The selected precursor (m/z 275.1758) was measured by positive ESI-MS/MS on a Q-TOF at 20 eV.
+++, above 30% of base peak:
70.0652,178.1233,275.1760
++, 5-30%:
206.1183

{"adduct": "[M+H]+", "candidate_formulas": "C16H22N2O2 (+1.4 ppm), C13H23FN2O3 (-2.7 ppm), C15H27ClO2 (-5.2 ppm); 8 CHNOPSFCl formulas within 10 ppm", "formula": "C16H22N2O2", "fragments": "206.1183 C12H16NO2+; 178.1233 C11H16NO+; 70.0652 C4H8N+", "groups": "amide; secondary amine; benzene ring; morpholine; pyrrolidine", "smiles": "Cc1ccccc1C1CN(C(=O)C2CCCN2)CCO1"}
